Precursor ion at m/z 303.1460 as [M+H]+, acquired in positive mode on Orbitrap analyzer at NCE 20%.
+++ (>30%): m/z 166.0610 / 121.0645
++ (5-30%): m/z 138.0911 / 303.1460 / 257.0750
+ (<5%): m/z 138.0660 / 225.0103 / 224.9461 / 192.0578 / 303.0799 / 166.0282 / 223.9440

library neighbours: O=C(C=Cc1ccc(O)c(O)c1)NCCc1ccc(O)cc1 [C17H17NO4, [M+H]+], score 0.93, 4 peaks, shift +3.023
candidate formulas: C10H21F3N4OS (-0.3 ppm), C13H23N2O4P (-2.7 ppm), C15H18N4O3 (+2.8 ppm), C12H22ClF3N2O (+4.8 ppm), C9H20F2N4O5 (-4.8 ppm); 15 CHNOPSFCl formulas within 5 ppm
formula: C15H18N4O3
precursor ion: C15H19N4O3+
fragments: 166.0610 C7H8N3O2+; 138.0911 C8H12NO+; 121.0645 C8H9O+
rdbe: 9
name: 2-(2-AMINO-4-METHYL-6-OXO-1,6-DIHYDROPYRIMIDIN-1-YL)-N-[(2-METHOXYPHENYL)METHYL]ACETAMIDE
smiles: COc1ccccc1CNC(=O)Cn1c(N)nc(C)cc1=O
